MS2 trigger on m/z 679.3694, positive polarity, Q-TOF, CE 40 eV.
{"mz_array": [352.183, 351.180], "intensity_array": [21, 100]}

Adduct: [2M+Na]+
Neutral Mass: 328.1899
Formula: C18H24N4O2
